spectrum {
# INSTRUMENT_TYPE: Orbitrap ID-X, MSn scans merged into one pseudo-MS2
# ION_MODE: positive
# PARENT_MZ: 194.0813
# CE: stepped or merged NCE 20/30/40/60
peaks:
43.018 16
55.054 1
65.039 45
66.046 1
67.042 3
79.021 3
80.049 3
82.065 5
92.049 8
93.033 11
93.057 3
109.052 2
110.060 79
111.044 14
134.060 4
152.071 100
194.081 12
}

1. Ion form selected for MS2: [M+H]+
2. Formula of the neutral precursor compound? C10H11NO3
3. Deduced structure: CC(=O)Nc1ccc(OC(C)=O)cc1
4. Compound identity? Diacetamate
